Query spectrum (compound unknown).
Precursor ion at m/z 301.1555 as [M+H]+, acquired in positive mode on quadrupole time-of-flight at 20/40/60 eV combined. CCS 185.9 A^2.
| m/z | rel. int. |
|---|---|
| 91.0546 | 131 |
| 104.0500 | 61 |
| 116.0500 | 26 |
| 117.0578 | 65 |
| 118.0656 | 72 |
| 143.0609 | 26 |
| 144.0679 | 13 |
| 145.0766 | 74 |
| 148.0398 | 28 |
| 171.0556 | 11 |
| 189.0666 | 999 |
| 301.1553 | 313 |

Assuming [M+H]+, what neutral mass results? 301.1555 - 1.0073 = 300.1482 Da.
The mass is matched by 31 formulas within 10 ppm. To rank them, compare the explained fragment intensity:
C17H20N2O3 +2.8 ppm, 99%
C12H21ClN6O +5.6 ppm, 88%
C8H22FN6O3P +2.4 ppm, 77%
Final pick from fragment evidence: C17H20N2O3, at +2.8 ppm, RDBE 9.
Main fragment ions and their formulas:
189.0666 C10H9N2O2+, loss of C7H12O
145.0766 C9H9N2+, loss of C8H12O3
91.0546 C7H7+, loss of C10H14N2O3
Annotated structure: 4-methoxycyclohexyl 4-(1H-imidazol-1-yl)benzoate (C17H20N2O3), COC1CCC(OC(=O)c2ccc(-n3ccnc3)cc2)CC1
